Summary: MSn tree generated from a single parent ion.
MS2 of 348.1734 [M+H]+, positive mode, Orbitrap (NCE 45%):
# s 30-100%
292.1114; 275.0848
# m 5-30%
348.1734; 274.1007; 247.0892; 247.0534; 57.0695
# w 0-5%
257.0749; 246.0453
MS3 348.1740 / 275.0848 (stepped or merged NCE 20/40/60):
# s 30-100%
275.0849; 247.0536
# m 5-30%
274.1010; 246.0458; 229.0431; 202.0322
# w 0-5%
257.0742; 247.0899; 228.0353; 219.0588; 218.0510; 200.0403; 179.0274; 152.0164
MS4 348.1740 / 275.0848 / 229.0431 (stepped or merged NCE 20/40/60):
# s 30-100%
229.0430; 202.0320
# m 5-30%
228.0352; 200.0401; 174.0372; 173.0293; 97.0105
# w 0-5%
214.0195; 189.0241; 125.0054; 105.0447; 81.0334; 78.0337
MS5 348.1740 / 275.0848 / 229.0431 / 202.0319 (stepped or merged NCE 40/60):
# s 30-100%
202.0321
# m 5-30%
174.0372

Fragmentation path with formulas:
C18H26N3O2S+, minus C4H11N gives C14H15N2O2S+, minus C2H6O gives C12H9N2OS+, minus CHN gives C11H8NOS+
1. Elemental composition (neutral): C18H25N3O2S
2. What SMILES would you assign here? CCOc1ccc2nc(N3CCC(C(=O)NC(C)(C)C)C3)sc2c1
3. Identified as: N-tert-butyl-1-(6-ethoxy-1,3-benzothiazol-2-yl)pyrrolidine-3-carboxamide
